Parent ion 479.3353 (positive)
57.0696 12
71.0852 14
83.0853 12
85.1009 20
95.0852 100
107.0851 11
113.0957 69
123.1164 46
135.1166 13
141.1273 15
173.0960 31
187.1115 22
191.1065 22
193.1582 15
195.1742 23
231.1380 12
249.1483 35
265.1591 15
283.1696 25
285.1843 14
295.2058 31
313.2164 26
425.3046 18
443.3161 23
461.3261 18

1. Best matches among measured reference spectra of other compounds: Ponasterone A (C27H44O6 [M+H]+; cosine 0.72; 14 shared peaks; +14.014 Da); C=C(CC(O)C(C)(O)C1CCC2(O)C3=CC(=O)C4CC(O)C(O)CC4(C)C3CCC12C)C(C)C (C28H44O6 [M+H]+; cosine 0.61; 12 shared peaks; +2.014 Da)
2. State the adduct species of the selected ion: [M+H]+
3. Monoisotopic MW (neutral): 478.3294
4. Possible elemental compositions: C26H48F2O3S (-2.5 ppm), C28H46O6 (-3.0 ppm), C24H50N2O3S2 (+3.6 ppm); 28 CHNOPSFCl formulas within 5 ppm
5. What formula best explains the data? C28H46O6
6. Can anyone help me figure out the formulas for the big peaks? 123.1164 C9H15+; 113.0957 C7H13O+; 95.0852 C7H11+
7. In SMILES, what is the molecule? CC(C)C(C)CC(O)C(C)(O)C1CCC2(O)C3=CC(=O)C4CC(O)C(O)CC4(C)C3CCC12C
8. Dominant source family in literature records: Polyporaceae
9. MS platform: Orbitrap ID-X
10. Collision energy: NCE 30%
